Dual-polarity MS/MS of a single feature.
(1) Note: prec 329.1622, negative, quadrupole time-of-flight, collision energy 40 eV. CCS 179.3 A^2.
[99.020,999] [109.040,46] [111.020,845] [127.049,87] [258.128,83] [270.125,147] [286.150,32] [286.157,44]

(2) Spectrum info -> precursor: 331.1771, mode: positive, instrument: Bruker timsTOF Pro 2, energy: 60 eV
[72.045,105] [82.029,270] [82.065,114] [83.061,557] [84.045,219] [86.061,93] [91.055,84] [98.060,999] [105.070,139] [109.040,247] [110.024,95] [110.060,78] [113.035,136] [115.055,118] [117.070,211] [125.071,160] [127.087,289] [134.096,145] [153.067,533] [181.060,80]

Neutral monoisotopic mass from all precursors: 330.1695 from 329.1622 as [M-H]-; 330.1698 from 331.1771 as [M+H]+.
Q: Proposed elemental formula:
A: C17H22N4O3
Q: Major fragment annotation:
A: from the [M+H]+ precursor, 153.067 C7H9N2O2+; 127.087 C6H11N2O+; 98.060 C5H8NO+; 83.061 C4H7N2+; 82.029 C4H4NO+
Q: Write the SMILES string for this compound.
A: O=C(CCC1NC(=O)NC1=O)NCCN1CCc2ccccc2C1
